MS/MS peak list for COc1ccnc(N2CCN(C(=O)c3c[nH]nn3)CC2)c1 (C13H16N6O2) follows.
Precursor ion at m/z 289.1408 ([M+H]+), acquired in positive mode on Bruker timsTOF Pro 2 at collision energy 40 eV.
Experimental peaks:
68.0127 6 C3H2NO+
68.0497 12 C4H6N+
70.0286 19 C3H4NO+
84.0685 5 C4H8N2+
108.0445 40 C6H6NO+
108.0687 5 C6H8N2+
109.0767 5 C6H9N2+
125.0715 61 C6H9N2O+
134.0480 20 C5H4N5+
137.0714 53 C7H9N2O+
149.0590 9
149.0711 49 C8H9N2O+
150.0703 18
151.0871 100 C8H11N2O+
163.0876 15 C9H11N2O+
164.0823 38 C8H10N3O+
175.0871 16 C10H11N2O+
177.1032 12 C10H13N2O+
178.0988 15 C9H12N3O+
192.1136 26 C10H14N3O+
Ion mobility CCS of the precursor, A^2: 162.9
